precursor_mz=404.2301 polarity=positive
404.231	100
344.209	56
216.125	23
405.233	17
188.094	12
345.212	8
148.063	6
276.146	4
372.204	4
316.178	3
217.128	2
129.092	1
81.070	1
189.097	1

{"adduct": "[M+H]+", "formula": "C20H29N5O4", "fragments": "344.209 C18H26N5O2+; 216.125 C11H14N5+; 188.094 C9H10N5+", "smiles": "COC(=O)C1(C)CCCN(c2ncnc3c2ncn3CC(CO)C2CCOC2)C1", "instrument": "Bruker timsTOF Pro 2", "collision_energy": "20/40/60 eV combined", "ccs": "199.9"}
